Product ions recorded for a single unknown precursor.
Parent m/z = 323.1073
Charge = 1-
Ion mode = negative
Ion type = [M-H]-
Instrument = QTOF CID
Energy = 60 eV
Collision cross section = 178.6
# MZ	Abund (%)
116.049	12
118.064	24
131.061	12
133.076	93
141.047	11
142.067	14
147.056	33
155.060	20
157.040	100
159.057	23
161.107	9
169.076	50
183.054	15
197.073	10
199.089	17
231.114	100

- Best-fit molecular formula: C15H20N2O4S
- Canonical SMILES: COC1(C(=O)Nc2ccc(C)c(N3CCCS3(=O)=O)c2)CC1
